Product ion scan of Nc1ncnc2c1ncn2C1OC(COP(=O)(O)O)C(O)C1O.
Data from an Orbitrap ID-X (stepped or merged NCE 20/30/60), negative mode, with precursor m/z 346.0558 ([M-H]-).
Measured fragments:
78.9585	100	O3P-
96.9691	29	H2O4P-
107.0358	2
134.0467	20	C5H4N5-
150.9796	4	C3H4O5P-
192.9898	2
211.0003	5
346.0539	69
